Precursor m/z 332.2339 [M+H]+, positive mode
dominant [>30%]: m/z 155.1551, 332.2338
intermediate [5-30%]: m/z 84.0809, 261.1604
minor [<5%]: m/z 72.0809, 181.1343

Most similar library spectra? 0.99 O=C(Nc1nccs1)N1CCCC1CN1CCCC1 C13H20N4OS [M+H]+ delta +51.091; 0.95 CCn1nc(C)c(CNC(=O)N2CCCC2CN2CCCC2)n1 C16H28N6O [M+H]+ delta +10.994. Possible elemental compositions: C12H29N9S (-0.1 ppm), C16H30FN3O3 (-1.5 ppm), C19H29N3O2 (+2.0 ppm), C16H33N3O2S (-8.2 ppm), C16H30F5N (-9.7 ppm); 13 CHNOPSFCl formulas within 10 ppm. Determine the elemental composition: C19H29N3O2. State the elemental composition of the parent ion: C19H30N3O2+. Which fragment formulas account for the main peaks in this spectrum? 261.1604 C15H21N2O2+, 181.1343 C10H17N2O+, 155.1551 C9H19N2+, 84.0809 C5H10N+. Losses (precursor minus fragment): C4H9N (pyrrolidine) to 261.1604. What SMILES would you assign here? c1(CCNC(=O)N2CCCC2CN2CCCC2)ccccc1OC. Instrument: Bruker timsTOF Pro 2. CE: 20 eV. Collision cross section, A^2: 178.3.
